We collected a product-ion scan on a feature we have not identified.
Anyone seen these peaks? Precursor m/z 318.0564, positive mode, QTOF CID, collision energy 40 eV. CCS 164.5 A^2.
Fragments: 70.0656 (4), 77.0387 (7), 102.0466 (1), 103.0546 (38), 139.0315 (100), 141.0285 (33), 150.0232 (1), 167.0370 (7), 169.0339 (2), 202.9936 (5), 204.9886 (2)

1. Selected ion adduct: [M+H]+
2. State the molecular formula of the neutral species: C13H16ClNO4S
3. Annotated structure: Cc1cc(S(=O)(=O)N2CCCC2C(=O)O)c(C)cc1Cl
